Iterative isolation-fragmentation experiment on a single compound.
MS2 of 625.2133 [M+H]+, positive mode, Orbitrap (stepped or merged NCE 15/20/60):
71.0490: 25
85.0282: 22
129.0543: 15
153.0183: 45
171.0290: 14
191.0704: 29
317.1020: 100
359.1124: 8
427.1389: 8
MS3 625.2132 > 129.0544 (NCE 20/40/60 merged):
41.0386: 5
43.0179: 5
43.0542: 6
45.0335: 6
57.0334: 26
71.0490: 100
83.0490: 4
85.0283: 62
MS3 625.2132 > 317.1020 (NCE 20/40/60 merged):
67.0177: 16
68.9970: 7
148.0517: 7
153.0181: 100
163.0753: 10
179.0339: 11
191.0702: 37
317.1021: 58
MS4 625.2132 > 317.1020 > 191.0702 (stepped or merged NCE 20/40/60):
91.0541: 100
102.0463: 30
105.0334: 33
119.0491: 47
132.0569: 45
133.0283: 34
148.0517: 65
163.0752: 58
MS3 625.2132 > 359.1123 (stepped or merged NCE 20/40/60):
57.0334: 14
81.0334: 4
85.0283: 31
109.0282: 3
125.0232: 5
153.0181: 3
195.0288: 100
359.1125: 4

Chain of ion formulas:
C29H37O15+ -(C23H28O12)-> C6H9O3+
C29H37O15+ -(C12H20O9)-> C17H17O6+ -(C6H6O3)-> C11H11O3+
C29H37O15+ -(C10H18O8)-> C19H19O7+
Q: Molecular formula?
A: C29H36O15
Q: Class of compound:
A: Phenylpropanoids and polyketides / Flavonoids
Q: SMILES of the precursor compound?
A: COc1ccc(C2CC(=O)c3c(O)cc(OC4OC(COC5OC(C)C(O)C(O)C5O)C(O)C(O)C4O)cc3O2)cc1OC
Q: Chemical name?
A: Methyl hesperidin
